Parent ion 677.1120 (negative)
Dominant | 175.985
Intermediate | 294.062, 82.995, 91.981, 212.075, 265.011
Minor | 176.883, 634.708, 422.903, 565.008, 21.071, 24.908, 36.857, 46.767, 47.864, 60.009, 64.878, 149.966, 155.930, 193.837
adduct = [2M-H]-
neutral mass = 339.0599
formula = C15H17NO4S2
fragments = 212.075 C10H14NO2S-; 175.985 C5H6NO2S2-; 91.981 CH2NO2S-; 82.995 C4H3S-
rdbe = 8
smiles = Cc1ccccc1C(C)N(C)S(=O)(=O)c1csc(C(=O)O)c1
name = 4-{methyl[(1R)-1-(2-methylphenyl)ethyl]sulfamoyl}thiophene-2-carboxylic acid
instrument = Bruker timsTOF Pro 2
collision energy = 60 eV
ccs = 288.2
